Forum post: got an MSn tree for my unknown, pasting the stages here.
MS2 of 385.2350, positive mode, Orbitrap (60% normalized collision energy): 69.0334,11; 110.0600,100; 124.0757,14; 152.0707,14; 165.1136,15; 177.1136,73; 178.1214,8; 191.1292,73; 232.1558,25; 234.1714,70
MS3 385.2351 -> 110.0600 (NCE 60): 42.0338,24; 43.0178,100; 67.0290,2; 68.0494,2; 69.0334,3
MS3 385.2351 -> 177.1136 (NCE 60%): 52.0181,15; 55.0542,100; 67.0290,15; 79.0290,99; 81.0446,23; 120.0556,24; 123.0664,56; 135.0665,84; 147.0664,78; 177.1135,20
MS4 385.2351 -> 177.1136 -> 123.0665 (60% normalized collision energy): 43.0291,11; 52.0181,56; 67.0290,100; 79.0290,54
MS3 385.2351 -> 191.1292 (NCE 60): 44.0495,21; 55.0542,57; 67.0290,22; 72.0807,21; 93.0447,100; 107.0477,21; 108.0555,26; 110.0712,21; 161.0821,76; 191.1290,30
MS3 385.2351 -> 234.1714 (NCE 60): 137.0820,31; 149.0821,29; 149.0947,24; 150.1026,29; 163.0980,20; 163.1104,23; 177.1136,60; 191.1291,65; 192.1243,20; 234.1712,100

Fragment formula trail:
C20H29N6O2+ -(C14H21N5O)-> C6H8NO+
C20H29N6O2+ -(C11H16N2O2)-> C9H13N4+ -(C4H6)-> C5H7N4+
C20H29N6O2+ -(C10H14N2O2)-> C10H15N4+
C20H29N6O2+ -(C8H9NO2)-> C12H20N5+
Question: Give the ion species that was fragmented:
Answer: [M+H]+
Question: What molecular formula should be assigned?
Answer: C20H28N6O2
Question: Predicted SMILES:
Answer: CCC1CN2C=NC(N3CCN(C(=O)CCc4c(C)noc4C)CC3)=CC2=N1
Question: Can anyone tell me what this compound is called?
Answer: 3-(3,5-DIMETHYL-1,2-OXAZOL-4-YL)-1-(4-{2-ETHYL-2H,3H-IMIDAZO[1,2-C]PYRIMIDIN-7-YL}PIPERAZIN-1-YL)PROPAN-1-ONE
